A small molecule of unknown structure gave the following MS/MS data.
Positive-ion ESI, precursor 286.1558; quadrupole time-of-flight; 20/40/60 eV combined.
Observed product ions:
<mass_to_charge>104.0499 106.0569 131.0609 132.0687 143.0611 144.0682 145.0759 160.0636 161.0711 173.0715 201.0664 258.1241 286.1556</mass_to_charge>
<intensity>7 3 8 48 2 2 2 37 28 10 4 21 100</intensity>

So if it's [M+H]+, the molecule itself is 286.1558 - 1.0073 = 285.1485 Da.
Against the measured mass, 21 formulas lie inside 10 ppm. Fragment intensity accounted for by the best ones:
C9H19N9S +0.4 ppm, 53%
C7H21FN7O2P +2.4 ppm, 72%
C16H19N3O2 +2.8 ppm, 98%
C11H20ClN7 +5.8 ppm, 73%
C9H16FN9O +8.2 ppm, 95%
Note: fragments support C16H19N3O2 best. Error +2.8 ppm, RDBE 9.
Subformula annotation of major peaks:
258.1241 C14H16N3O2+, loss of ethylene (C2H4)
173.0715 C10H9N2O+, loss of C6H11NO
161.0711 C9H9N2O+, loss of C7H11NO
160.0636 C9H8N2O+, loss of C7H12NO
132.0687 C8H8N2+, loss of C8H12NO2
131.0609 C8H7N2+, loss of C8H13NO2
104.0499 C7H6N+, loss of C9H14N2O2
The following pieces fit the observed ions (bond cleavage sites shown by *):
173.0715 *COc1cccc(-n2ccnc2)c1
161.0711 *Oc1cccc(-n2ccnc2)c1
160.0636 *Oc1cccc(-n2ccnc2)c1
Taken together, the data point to C1CCC1CNC(=O)COc1cccc(-n2ccnc2)c1 (C16H19N3O2).
